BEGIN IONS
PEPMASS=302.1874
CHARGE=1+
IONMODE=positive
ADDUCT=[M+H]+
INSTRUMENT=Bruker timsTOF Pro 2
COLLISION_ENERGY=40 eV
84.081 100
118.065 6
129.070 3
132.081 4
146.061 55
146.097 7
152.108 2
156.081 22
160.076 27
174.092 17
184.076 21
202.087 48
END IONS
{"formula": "C17H23N3O2", "groups": "amide, lactam, primary amine, benzene ring, piperidine", "smiles": "NC1CCCN(C(=O)CCCc2ccc3c(c2)CC(=O)N3)C1"}
